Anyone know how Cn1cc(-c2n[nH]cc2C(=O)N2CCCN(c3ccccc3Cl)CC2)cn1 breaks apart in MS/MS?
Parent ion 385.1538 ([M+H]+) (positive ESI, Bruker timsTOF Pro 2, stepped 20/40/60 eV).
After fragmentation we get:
119.061, 29; 119.073, 26 <C8H9N+>; 120.056, 108 <C6H6N3+>; 132.056, 41 <C7H6N3+>; 134.035, 74 <C6H4N3O+>; 140.026, 80 <C7H7ClN+>; 148.051, 233 <C7H6N3O+>; 154.042, 146 <C8H9ClN+>; 160.038, 34; 168.058, 89 <C9H11ClN+>; 175.062, 1000 <C8H7N4O+>; 183.068, 80 <C9H12ClN2+>; 211.100, 887 <C11H16ClN2+>; 232.119, 20 <C11H14N5O+>; 385.154, 296 <C19H22ClN6O+>
